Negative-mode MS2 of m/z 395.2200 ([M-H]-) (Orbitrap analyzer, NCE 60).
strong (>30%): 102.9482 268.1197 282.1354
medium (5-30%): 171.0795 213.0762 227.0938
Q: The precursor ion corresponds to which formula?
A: C21H27N6O2-
Q: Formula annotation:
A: C21H28N6O2
Q: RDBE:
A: 11
Q: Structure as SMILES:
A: CNc1ncnc2cc(C(=O)N3CCN(CC(=O)N4CCCCC4)CC3)ccc12
